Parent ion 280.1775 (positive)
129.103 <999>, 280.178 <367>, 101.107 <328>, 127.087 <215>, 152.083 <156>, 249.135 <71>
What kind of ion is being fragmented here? [M+H]+. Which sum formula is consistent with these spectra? C13H21N5O2. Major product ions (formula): 129.103 C6H13N2O+; 127.087 C6H11N2O+; 101.107 C5H13N2+. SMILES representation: CCCn1cc(NC(=O)N2CCCN(C)C(=O)C2)cn1. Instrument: Bruker timsTOF Pro 2. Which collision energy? 20 eV. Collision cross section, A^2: 168.9.
